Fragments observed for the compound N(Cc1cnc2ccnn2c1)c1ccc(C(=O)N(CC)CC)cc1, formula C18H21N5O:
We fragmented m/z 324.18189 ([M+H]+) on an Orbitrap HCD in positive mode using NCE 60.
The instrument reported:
**s [above 30% of base peak]** 132.05533 [C7H6N3+]
**m [5-30%]** 105.04443
**w [below 5%]** 72.04410 [C3H6NO+]
